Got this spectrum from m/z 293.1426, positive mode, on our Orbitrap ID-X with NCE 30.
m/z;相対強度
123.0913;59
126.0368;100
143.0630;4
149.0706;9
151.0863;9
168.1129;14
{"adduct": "[M+H]+", "candidate_formulas": "C14H20N4OS (-1.6 ppm), C15H26Cl2O (-2.6 ppm), C16H21ClN2O (+3.7 ppm); 11 CHNOPSFCl formulas within 5 ppm", "formula": "C14H20N4OS", "rdbe": "7", "smiles": "Cc1csc(C(C)NC(=O)Cc2c(C)nn(C)c2C)n1"}
